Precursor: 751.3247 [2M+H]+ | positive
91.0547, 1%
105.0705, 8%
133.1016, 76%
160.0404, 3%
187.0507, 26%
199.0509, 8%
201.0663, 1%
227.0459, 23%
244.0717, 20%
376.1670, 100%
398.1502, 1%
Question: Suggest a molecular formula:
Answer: C22H21N3O3
Question: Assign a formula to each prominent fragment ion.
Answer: 376.1670 C22H22N3O3+, 244.0717 C12H10N3O3+, 227.0459 C12H7N2O3+, 187.0507 C10H7N2O2+, 133.1016 C10H13+
Question: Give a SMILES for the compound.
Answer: CC(NC(=O)Cn1cnc2c(oc3ccccc32)c1=O)c1ccc(CC)cc1
Question: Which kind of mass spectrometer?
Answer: Bruker timsTOF Pro 2
Question: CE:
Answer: 60 eV
Question: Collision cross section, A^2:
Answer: 265.8
